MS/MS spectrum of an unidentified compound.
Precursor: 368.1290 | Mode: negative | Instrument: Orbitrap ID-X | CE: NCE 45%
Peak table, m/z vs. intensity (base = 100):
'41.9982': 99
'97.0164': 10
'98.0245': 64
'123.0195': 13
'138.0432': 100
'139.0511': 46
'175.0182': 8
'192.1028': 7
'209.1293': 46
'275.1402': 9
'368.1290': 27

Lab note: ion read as [M-H]-, so M = 368.1290 + 1.0073 = 369.1363 Da.
Elemental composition C16H23N3O5S (+1.2 ppm, RDBE 7), picked from 44 formulas within 5 ppm.
The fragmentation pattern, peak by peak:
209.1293 C11H17N2O2-, loss of C5H5NO3S
139.0511 C6H7N2O2-, loss of C10H15NO3S
138.0432 C6H6N2O2-, loss of C10H16NO3S
98.0245 C4H4NO2-, loss of C12H18N2O3S
41.9982 CNO-, loss of C15H22N2O4S; cyanate
Spectrum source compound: Cc1noc(C)c1S(=O)(=O)NC(=O)C1CC(=O)N(C2CCCCC2)C1, C16H23N3O5S.
